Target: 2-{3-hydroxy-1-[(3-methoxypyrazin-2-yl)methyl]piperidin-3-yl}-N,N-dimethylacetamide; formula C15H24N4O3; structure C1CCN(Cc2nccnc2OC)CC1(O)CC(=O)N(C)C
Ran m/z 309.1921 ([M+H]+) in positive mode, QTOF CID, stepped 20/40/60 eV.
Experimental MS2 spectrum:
# over 30%
93.0455 96.0816 123.0578 218.1293 291.1823 309.1930
# 5 to 30%
94.0658 152.0825 152.1076 204.1138 222.1245 246.1244
# up to 5%
66.0348 72.0454 80.0503 81.0580 99.0686 125.0716 264.1353
Collision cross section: 173.9
